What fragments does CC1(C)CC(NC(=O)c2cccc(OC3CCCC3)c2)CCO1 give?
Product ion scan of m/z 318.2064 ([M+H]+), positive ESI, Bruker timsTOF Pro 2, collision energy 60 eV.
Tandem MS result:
77.0390: 0.27 "C6H5+"
83.0864: 0.02 "C6H11+"
93.0341: 1.00 "C6H5O+"
93.0700: 0.02 "C7H9+"
95.0495: 0.37 "C6H7O+"
95.0860: 0.06 "C7H11+"
121.0288: 0.99 "C7H5O2+"
138.0562: 0.05 "C7H8NO2+"
